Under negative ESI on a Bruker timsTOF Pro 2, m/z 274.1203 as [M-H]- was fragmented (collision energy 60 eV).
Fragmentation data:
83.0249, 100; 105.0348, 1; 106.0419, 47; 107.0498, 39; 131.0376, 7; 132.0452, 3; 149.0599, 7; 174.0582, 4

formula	C14H17N3O3
smiles	c1(O)cc(C(=O)NC(C)(C)c2noc(C)n2)ccc1C
